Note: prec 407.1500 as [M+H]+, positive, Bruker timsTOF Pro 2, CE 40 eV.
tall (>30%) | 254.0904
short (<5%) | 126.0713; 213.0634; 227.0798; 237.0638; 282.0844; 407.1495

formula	C20H18F4N4O
smiles	Cc1ccc(NC(=O)Cc2c(C)nn(-c3ccc(C(F)(F)F)cn3)c2C)c(F)c1
